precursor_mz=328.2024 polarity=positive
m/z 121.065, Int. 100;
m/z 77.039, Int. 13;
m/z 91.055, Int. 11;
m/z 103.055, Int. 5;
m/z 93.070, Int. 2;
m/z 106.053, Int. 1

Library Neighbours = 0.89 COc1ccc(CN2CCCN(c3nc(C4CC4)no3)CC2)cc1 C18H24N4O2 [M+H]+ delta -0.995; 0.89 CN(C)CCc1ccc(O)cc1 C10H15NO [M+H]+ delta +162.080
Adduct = [M+H]+
Candidate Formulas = C19H25N3O2 (+1.4 ppm), C16H29ClF3N (+3.2 ppm), C14H26ClN7 (+4.0 ppm), C13H30ClN3O4 (+8.1 ppm); 27 CHNOPSFCl formulas within 10 ppm
Formula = C19H25N3O2
Fragments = 121.065 C8H9O+, 103.055 C8H7+, 91.055 C7H7+, 77.039 C6H5+
Diagnostic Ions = 91.055 = benzyl/tropylium; 77.039 = phenyl
Groups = amide, benzene ring, imidazole
Smiles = CCCOc1ccc(CNC(=O)C2CCn3ccnc3C2)c(C)c1
Name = N-[(2-methyl-4-propoxyphenyl)methyl]-5H,6H,7H,8H-imidazo[1,2-a]pyridine-7-carboxamide
Instrument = Bruker timsTOF Pro 2
Collision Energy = 60 eV
Ccs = 187.3
